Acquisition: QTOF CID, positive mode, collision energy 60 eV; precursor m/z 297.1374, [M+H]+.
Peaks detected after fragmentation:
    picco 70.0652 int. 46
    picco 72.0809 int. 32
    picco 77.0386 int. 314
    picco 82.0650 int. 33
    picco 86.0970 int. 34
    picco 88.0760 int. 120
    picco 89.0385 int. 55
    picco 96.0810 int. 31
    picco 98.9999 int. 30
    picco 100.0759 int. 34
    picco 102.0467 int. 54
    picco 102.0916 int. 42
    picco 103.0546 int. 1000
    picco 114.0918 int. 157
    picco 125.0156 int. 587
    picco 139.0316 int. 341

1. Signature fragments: 125.0156 = chlorobenzyl, 100.0759 = methylene-morpholinium, 77.0386 = phenyl
2. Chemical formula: C15H21ClN2O2
3. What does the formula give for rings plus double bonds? 6
4. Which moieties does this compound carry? amide, tertiary amine, benzene ring, morpholine, aryl chloride
5. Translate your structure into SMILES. c1(Cl)cccc(CCC(=O)NCC2CN(C)CCO2)c1
6. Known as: 3-(3-chlorophenyl)-N-[(4-methylmorpholin-2-yl)methyl]propanamide
